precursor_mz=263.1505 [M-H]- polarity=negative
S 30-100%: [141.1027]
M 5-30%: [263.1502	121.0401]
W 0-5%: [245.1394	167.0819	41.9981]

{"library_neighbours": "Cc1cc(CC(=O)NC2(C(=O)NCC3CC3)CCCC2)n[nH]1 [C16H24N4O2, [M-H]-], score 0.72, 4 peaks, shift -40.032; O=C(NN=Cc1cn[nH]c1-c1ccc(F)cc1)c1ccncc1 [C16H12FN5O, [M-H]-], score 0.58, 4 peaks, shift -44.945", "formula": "C13H20N4O2", "rdbe": "6", "smiles": "Cn1cc(CC(=O)NC2(C(N)=O)CCCCC2)cn1", "instrument": "Orbitrap ID-X", "collision_energy": "30% (normalized)"}
